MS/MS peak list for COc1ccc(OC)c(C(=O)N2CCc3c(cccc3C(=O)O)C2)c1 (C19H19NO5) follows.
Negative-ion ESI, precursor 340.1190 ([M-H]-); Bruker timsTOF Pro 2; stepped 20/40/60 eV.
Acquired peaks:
mz,norm. int. (%)
340.119,100
296.128,63
266.118,3
251.096,4
249.079,27
247.066,4
234.056,4
163.040,53
158.061,18
148.016,54
136.040,2
133.030,3
130.066,6
92.026,25
CCS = 207.3
